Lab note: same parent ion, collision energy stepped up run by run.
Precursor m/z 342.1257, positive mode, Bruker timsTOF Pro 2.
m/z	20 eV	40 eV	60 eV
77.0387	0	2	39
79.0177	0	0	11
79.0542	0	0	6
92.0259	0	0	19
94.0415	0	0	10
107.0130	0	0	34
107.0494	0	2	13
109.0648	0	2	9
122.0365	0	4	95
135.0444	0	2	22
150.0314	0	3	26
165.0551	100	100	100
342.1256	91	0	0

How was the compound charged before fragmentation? [M+H]+
Which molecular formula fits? C18H16FN3O3
Tentative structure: COc1ccc(C(=O)Nc2cnn(-c3ccccc3F)c2)c(OC)c1
